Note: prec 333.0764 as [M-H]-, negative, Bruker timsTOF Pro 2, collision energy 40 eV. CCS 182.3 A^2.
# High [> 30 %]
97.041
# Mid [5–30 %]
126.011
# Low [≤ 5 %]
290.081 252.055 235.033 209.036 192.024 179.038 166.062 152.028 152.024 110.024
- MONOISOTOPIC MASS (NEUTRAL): 334.0833
- Give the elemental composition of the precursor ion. C15H14ClN4O3-
- Major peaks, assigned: 179.038 C9H8ClN2-; 126.011 C6H5ClN-; 97.041 C4H5N2O-
- What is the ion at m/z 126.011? C6H5ClN-
- The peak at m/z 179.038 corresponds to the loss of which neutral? C6H6N2O3
- Which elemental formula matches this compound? C15H15ClN4O3
- Determine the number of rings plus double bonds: 10
- Does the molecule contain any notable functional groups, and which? lactam, urea, benzene ring, aryl chloride
- Give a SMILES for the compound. Cc1cc(NC(=O)NC2CCN(c3ccc(Cl)cc3)C2=O)on1
- Which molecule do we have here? 1-[1-(4-chlorophenyl)-2-oxopyrrolidin-3-yl]-3-(3-methyl-1,2-oxazol-5-yl)urea
